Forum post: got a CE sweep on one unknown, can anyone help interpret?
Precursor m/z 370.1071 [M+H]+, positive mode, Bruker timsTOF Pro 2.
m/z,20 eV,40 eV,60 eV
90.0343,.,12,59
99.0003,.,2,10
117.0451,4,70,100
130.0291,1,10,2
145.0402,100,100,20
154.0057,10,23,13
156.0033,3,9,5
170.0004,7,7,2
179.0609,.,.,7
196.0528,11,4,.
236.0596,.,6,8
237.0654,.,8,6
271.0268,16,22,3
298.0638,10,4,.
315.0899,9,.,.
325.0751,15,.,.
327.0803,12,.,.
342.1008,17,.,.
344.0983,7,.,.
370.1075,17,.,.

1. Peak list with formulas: 196.0528 C10H11ClNO+; 154.0057 C7H5ClNO+; 130.0291 C8H4NO+; 99.0003 C5H4Cl+; 90.0343 C6H4N+
2. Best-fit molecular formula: C18H16ClN5O2
3. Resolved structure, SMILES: c1ccc(-n2cnnn2)cc1C(=O)N1CC(CC)Oc2c(Cl)cccc21
4. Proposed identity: 8-chloro-2-ethyl-4-[3-(1H-1,2,3,4-tetrazol-1-yl)benzoyl]-3,4-dihydro-2H-1,4-benzoxazine
